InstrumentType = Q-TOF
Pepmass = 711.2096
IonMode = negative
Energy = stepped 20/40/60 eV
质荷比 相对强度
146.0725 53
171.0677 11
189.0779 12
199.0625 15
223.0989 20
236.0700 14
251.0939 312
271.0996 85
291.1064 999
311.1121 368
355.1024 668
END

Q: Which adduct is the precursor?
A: [2M-H]-
Q: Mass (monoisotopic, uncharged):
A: 356.1096
Q: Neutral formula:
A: C15H15F3N4O3
Q: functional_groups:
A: carboxylic acid, amide, pyrrolidine, pyrazole, pyrimidine, trifluoromethyl
Q: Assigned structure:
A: Cc1cc2ncc(C(=O)N3CCC(C(=O)O)(C(F)(F)F)C3)c(C)n2n1
